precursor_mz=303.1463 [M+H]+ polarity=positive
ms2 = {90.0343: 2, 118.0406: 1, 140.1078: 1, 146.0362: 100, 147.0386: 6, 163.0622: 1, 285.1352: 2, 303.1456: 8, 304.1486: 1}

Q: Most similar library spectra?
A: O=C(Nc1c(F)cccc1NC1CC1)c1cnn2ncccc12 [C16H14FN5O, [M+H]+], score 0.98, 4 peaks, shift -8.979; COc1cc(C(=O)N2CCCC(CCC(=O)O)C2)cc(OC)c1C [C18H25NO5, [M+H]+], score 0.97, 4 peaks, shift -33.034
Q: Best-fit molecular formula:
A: C15H18N4O3
Q: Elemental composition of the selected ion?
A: C15H19N4O3+
Q: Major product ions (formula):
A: 146.0362 C7H4N3O+
Q: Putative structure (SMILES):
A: O=C(NC1CC(O)C12CCOCC2)c1cnn2ncccc12
Q: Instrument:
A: Bruker timsTOF Pro 2
Q: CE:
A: 20/40/60 eV combined
Q: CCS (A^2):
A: 170.0
